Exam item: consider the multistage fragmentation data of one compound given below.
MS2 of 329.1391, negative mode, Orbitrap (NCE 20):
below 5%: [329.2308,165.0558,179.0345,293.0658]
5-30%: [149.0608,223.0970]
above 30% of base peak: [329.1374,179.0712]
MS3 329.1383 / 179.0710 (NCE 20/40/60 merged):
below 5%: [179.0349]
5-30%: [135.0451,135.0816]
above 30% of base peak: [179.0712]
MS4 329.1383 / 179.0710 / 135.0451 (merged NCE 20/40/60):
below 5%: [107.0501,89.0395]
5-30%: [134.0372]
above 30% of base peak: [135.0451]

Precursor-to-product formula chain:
C19H21O5-, minus C9H10O2 gives C10H11O3-, minus C2H4O gives C8H7O2-
Precursor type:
[M-H]-
What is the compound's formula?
C19H22O5
What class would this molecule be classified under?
Benzenoids > Phenols > Methoxyphenols
Resolved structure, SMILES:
COc1cc(CCCOC(=O)CCc2ccc(O)cc2)ccc1O
Exam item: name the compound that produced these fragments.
3-(4-hydroxy-3-methoxyphenyl)propyl 3-(4-hydroxyphenyl)propanoate
Biological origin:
Dendrobium plicatile
